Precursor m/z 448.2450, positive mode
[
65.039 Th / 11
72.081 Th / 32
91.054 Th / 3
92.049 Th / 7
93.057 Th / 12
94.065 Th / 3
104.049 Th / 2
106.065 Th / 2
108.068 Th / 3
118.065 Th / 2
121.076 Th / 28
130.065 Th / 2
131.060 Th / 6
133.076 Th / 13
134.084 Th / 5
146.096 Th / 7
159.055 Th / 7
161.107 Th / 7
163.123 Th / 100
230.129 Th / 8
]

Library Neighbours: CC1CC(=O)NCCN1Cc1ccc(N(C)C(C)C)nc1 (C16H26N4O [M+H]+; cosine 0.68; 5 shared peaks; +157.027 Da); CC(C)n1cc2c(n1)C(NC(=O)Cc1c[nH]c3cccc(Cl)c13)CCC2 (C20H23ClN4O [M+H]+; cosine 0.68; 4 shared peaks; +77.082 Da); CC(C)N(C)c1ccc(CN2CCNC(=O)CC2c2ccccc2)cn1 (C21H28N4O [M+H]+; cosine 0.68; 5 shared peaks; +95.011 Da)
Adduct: [M+H]+
Candidate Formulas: C17H39Cl2N5O4 (-0.4 ppm), C24H29N7O2 (-1.2 ppm), C20H37ClF3NO4 (+3.1 ppm); 61 CHNOPSFCl formulas within 5 ppm
Formula: C24H29N7O2
Smiles: CCCC(NC(=O)Cc1ccc(-n2cnnn2)cc1)C(=O)Nc1cccc(N2CCCC2)c1
Instrument: Orbitrap ID-X, MSn scans merged into one pseudo-MS2
Collision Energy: merged NCE 20/30/40/60
